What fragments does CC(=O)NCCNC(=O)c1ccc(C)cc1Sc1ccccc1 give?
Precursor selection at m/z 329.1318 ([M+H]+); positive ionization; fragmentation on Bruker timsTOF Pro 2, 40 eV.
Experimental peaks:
High:
227.053 [C14H11OS+]
Mid:
184.035 [C12H8S+], 212.030 [C13H8OS+]
Low:
197.043 [C13H9S+]
